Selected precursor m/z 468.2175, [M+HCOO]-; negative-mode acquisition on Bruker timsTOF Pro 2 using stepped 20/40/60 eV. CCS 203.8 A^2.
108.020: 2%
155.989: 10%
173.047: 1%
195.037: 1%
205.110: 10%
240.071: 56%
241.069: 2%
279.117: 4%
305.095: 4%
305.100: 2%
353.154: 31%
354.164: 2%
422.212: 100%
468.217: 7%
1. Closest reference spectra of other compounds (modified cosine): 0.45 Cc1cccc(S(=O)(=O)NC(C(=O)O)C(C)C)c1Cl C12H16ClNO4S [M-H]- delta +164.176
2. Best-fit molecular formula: C21H33N3O4S
3. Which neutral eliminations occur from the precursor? CH2O2 (formic acid from the adduct) to 422.212
4. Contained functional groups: amide, aniline nitrogen, sulfonamide, benzene ring, piperidine, morpholine
5. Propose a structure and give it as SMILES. CCC(C)(C)NC(=O)c1cc(S(=O)(=O)N2CCCCC2)ccc1N1CCOCC1
6. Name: N-(2-methylbutan-2-yl)-2-(morpholin-4-yl)-5-(piperidine-1-sulfonyl)benzamide
